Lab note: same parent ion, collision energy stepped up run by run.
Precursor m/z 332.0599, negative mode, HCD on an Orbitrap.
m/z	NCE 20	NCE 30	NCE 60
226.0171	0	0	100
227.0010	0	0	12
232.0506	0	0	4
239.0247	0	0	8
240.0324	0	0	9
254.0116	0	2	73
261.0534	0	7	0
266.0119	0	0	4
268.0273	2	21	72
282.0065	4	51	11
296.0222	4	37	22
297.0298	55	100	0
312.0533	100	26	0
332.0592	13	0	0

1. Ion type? [M-H]-
2. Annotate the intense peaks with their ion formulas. 312.0533 C16H11ClN3O2-; 297.0298 C15H8ClN3O2-; 296.0222 C15H7ClN3O2-; 282.0065 C14H5ClN3O2-; 268.0273 C14H7ClN3O-
3. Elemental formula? C16H13ClFN3O2
4. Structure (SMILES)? COc1cc2ncnc(Nc3ccc(Cl)cc3F)c2cc1OC
